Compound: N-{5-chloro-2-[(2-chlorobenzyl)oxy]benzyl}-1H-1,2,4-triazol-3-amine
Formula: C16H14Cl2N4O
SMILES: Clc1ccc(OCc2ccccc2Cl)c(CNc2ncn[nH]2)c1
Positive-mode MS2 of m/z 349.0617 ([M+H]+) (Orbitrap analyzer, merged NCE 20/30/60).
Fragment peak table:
125.0150 | 1000 / 209.0587 | 449 / 349.0612 | 162 / 265.0179 | 110 / 97.0506 | 53 / 141.0099 | 35 / 224.0459 | 25 / 84.0428 | 21 / 85.0506 | 20
